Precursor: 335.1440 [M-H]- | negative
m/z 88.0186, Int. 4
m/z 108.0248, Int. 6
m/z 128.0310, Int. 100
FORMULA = C15H18F2N6O
PRECURSOR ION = C15H17F2N6O-
SMILES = CN(C)c1ncc(NC(=O)Nc2cc(F)cc(F)c2)c(N(C)C)n1
INSTRUMENT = Orbitrap ID-X
COLLISION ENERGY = 60% (normalized)
